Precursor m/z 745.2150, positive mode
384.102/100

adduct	[2M+Na]+
neutral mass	361.1126
formula	C19H17F2NO4
precursor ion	C38H34F4N2NaO8+
rdbe	11
instrument	Bruker timsTOF Pro 2
collision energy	20 eV
ccs	265.9
